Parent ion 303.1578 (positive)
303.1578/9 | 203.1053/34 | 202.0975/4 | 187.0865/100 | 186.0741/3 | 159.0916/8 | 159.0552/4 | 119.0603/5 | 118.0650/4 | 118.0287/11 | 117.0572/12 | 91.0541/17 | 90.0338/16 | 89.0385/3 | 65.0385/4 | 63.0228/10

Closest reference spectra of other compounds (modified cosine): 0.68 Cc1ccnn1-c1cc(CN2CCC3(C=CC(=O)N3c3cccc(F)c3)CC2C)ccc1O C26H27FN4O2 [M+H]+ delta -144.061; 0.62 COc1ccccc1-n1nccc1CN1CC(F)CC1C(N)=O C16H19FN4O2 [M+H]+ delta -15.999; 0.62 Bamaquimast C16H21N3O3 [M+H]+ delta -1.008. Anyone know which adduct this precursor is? [M]+. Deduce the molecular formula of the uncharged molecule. C16H21N3O3. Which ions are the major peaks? 203.1053 C11H13N3O+; 187.0865 C11H11N2O+; 90.0338 C6H4N+. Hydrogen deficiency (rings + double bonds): 8. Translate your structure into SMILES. COC(=O)CCCNC(=O)c1ccc(N2CCC(C)=N2)cc1. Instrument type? Orbitrap ID-X, MSn scans merged into one pseudo-MS2. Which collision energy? stepped or merged NCE 20/30/40/60.
